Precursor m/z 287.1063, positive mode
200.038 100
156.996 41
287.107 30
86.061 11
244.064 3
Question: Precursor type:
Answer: [M+H]+
Question: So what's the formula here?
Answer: C12H18N2O4S
Question: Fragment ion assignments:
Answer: 200.038 C8H10NO3S+, 156.996 C6H5O3S+, 86.061 C4H8NO+
Question: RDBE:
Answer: 5
Question: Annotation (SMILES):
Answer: NCCOc1ccc(S(=O)(=O)N2CCOCC2)cc1
Question: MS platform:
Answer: Bruker timsTOF Pro 2
Question: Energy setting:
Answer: 20 eV
Question: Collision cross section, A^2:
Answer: 193.0
